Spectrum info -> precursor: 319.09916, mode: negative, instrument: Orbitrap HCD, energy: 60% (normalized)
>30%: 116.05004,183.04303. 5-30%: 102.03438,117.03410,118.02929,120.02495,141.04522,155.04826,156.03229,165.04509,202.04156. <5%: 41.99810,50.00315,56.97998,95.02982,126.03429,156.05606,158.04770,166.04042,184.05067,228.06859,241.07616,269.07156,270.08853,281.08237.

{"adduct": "[M-H]-", "neutral_mass": "320.1073", "precursor_ion": "C18H12FN4O-", "fragments": "183.04303 C10H5N3O-; 141.04522 C9H5N2-; 116.05004 C8H6N-", "diagnostic_ions": "41.99810 = cyanate", "formula": "C18H13FN4O", "rdbe": "14", "groups": "amide, nitrile, benzene ring, pyrazole, aryl fluoride", "smiles": "Cc1c(C#N)cccc1C(=O)Nc1cn[nH]c1-c1ccccc1F"}
